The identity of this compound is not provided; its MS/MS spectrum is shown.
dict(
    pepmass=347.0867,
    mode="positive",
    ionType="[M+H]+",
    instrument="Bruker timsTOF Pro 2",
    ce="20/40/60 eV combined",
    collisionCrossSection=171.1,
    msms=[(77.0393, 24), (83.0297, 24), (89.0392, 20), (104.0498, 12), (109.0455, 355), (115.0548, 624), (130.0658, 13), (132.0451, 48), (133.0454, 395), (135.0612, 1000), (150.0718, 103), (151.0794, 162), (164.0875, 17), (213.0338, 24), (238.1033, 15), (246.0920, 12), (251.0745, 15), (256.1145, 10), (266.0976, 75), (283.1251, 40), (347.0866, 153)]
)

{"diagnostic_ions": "109.0455 = fluorobenzyl", "formula": "C17H15FN2O3S", "groups": "sulfonamide, benzene ring, aryl fluoride", "name": "1-(1,2-benzoxazol-3-yl)-N-[1-(2-fluorophenyl)cyclopropyl]methanesulfonamide", "smiles": "O=S(=O)(Cc1noc2ccccc12)NC1(c2ccccc2F)CC1"}
